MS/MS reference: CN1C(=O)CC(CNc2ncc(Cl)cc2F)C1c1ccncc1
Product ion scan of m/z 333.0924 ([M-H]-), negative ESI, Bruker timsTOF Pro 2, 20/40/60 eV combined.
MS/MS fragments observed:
HIGH: 144.9976 256.0655 333.0933. MID: 298.0617 313.0868. LOW: 118.0676 127.0061 158.0490.
CCS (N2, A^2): 177.2
